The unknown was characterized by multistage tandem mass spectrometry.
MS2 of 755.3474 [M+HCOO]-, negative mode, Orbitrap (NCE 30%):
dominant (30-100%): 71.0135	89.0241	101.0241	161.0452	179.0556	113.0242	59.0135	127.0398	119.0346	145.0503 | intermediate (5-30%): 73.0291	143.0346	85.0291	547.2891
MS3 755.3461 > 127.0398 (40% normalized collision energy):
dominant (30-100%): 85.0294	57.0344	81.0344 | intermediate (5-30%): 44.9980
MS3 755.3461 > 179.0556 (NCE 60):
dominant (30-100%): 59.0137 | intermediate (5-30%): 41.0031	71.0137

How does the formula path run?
C37H55O16- -(C31H48O13)-> C6H7O3-
C37H55O16- -(C31H44O10)-> C6H11O6-
{"formula": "C36H54O14", "class": "Steroid lactones", "smiles": "COC1C(O)C(OC2CCC3(C=O)C(CCC4C3CCC3(C)C(C5=CC(=O)OC5)CCC43O)C2)OC(C)C1OC1OC(CO)C(O)C(O)C1O", "name": "Boivinide A", "main_family": "Apocynaceae"}
